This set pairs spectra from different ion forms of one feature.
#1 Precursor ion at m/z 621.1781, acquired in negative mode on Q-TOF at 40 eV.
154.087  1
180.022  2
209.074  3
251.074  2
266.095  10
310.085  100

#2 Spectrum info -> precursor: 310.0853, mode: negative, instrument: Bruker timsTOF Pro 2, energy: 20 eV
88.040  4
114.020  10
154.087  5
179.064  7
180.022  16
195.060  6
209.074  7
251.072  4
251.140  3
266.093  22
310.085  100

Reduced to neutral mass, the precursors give 311.0927 from 621.1781 as [2M-H]-; 311.0926 from 310.0853 as [M-H]-.
What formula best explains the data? C15H18ClNO4. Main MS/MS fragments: from the [M-H]- precursor, 209.074 C12H14ClO-, 195.060 C11H12ClO-, 180.022 C9H7ClNO-, 179.064 C11H12Cl-, 114.020 C4H4NO3-. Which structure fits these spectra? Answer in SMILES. CN(CC(=O)O)C(=O)C1(c2ccccc2Cl)CCOCC1.
